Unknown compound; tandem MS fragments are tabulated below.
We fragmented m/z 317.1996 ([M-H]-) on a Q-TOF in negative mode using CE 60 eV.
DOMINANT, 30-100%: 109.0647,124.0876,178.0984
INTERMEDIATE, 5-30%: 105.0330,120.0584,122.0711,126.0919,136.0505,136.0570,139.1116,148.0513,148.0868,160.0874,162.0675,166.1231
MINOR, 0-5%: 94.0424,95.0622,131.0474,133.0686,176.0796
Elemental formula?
C17H26N4O2
Proposed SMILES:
CCc1cc(NC(=O)C2CN(C(=O)C3CCCCC3)C2)n(C)n1
State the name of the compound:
1-cyclohexanecarbonyl-N-(3-ethyl-1-methyl-1H-pyrazol-5-yl)azetidine-3-carboxamide
